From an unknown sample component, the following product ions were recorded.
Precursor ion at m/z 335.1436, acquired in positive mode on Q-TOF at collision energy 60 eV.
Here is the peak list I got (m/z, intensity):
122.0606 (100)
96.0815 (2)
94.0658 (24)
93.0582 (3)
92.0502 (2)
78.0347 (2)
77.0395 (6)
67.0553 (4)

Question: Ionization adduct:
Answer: [M+H]+
Question: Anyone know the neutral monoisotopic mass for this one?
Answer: 334.1351
Question: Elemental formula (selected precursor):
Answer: C17H23N2O3S+
Question: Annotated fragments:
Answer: 122.0606 C7H8NO+, 94.0658 C6H8N+, 77.0395 C6H5+
Question: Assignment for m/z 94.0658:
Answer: C6H8N+
Question: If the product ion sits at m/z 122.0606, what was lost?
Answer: C10H15NO2S
Question: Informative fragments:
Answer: 77.0395 = phenyl
Question: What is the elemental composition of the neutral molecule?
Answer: C17H22N2O3S
Question: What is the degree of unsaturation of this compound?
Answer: 8
Question: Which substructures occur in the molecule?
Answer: amide, sulfone, benzene ring
Question: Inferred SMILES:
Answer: Cc1ccc(S(=O)(=O)CC(C)NC(=O)c2ccc(C)n2C)cc1
Question: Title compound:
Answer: 1,5-dimethyl-N-[1-(4-methylbenzenesulfonyl)propan-2-yl]-1H-pyrrole-2-carboxamide
